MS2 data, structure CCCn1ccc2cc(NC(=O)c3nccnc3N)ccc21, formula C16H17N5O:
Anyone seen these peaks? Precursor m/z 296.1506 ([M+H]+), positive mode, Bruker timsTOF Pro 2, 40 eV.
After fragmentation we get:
67.0294 105
94.0402 999
116.0496 32
117.0574 50
122.0349 65
129.0578 246
130.0649 155
132.0679 31
133.0758 29
143.0734 47
145.0764 245
158.0967 330
174.1154 155
175.1224 105
185.1076 69
236.0929 52
248.0935 30
249.1009 38
278.1404 190
Ion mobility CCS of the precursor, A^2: 181.2
